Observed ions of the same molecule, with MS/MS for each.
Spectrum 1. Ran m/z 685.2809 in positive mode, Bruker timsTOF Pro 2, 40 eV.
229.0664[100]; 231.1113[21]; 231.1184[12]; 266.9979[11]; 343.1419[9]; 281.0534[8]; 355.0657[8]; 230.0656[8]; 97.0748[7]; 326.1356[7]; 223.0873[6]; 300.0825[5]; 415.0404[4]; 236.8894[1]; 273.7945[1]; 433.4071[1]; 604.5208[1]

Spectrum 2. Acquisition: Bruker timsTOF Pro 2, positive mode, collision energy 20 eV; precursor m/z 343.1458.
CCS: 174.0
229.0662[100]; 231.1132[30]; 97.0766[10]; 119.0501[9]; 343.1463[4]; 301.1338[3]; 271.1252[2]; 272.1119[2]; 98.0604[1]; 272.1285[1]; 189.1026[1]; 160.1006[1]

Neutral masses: 342.1368 from 685.2809 as [2M+H]+; 342.1385 from 343.1458 as [M+H]+.
Question: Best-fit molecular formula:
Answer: C19H19FN2O3
Question: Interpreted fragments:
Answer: from the [M+H]+ precursor, 301.1338 C17H18FN2O2+; 231.1132 C13H15N2O2+; 229.0662 C14H10FO2+; 97.0766 C5H9N2+
Question: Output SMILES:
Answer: O=C1CCN(C(=O)c2cccc(COc3cccc(F)c3)c2)CCN1
